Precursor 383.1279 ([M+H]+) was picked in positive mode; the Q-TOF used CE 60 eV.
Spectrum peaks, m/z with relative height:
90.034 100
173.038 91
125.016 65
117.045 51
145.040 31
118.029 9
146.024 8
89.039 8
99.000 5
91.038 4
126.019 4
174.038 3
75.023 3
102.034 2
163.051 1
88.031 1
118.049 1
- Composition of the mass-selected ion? C20H20ClN4O2+
- Identify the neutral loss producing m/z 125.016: C13H14N4O2
- Elemental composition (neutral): C20H19ClN4O2
- Proposed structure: O=C(c1ccc(-c2ncon2)cc1)N1CCN(Cc2cccc(Cl)c2)CC1
